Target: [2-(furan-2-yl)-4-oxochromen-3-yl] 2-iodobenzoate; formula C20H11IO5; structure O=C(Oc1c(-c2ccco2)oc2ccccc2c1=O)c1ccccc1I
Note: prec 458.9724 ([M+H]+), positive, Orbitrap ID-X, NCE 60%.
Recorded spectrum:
76.0303 (8) C6H4+
94.0408 (100) C6H6O+
104.0252 (6) C7H4O+
220.9453 (8) C6H6IO+
230.9303 (86) C7H4IO+
